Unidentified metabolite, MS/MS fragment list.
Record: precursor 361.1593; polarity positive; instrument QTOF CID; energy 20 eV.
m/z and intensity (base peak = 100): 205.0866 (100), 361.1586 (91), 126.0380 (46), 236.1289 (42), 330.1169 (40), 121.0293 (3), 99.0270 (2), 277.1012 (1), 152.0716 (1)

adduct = [M+H]+
neutral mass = 360.1508
precursor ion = C19H25N2O3S+
fragments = 330.1169 C18H20NO3S+; 236.1289 C13H18NO3+; 205.0866 C12H13O3+; 126.0380 C6H8NS+
neutral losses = CH5N (methylamine) to 330.1169
formula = C19H24N2O3S
rdbe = 9
groups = amide, benzene ring, thiazole
smiles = CCc1cnc(CN(C)C(=O)c2cccc(OCC3CCCO3)c2)s1
